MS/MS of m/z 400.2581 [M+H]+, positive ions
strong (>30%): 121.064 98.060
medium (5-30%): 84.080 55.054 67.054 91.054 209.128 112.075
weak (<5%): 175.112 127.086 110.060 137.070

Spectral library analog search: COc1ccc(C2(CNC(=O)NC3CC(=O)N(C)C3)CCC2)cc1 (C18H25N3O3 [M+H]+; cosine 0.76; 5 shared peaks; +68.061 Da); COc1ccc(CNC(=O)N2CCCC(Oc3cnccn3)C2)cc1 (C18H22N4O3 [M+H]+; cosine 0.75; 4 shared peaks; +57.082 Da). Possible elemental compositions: C16H38N3O6P (+2.5 ppm), C23H33N3O3 (-3.4 ppm), C15H35ClFN7O2 (-4.1 ppm); 20 CHNOPSFCl formulas within 5 ppm. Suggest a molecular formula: C23H33N3O3. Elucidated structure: C1CCCN1C(=O)N1CCCC(C(=O)NC(Cc2cccc(OC)c2)C2CC2)C1. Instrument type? Orbitrap ID-X. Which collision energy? NCE 60.
